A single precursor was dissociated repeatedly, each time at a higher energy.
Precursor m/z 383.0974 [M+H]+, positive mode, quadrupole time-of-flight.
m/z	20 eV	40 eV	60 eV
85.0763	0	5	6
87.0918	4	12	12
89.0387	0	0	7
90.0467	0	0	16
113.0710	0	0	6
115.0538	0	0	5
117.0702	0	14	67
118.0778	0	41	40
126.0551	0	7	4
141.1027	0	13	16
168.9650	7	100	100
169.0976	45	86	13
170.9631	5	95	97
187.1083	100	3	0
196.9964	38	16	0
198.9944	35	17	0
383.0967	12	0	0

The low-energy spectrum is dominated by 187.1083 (C8H15N2O3+), the high-energy spectrum by 168.9650 (C7H6Br+).
1. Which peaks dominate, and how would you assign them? 196.9964 C9H10Br+; 187.1083 C8H15N2O3+; 169.0976 C8H13N2O2+; 168.9650 C7H6Br+; 141.1027 C7H13N2O+; 118.0778 C9H10+; 117.0702 C9H9+; 87.0918 C4H11N2+
2. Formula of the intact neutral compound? C17H23BrN2O3
3. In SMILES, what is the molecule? CCC(c1ccc(Br)cc1)N1CCN(C(=O)CCC(=O)O)CC1
